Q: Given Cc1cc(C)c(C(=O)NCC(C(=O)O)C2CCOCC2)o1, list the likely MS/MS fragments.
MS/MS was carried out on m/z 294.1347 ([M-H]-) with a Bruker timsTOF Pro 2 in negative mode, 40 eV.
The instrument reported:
mid, 5 to 30%: 95.050 [C6H7O-] 294.131 | high, over 30%: 138.057 [C7H8NO2-] 143.071 [C7H11O3-]
